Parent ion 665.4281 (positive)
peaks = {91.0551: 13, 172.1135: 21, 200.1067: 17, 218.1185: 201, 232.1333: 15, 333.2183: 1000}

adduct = [2M+H]+
formula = C19H28N2O3
precursor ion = C38H57N4O6+
smiles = CC1CN(Cc2ccc(C(=O)N3CCCC3CO)cc2)CC(C)O1
instrument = Bruker timsTOF Pro 2
collision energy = stepped 20/40/60 eV
ccs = 264.0
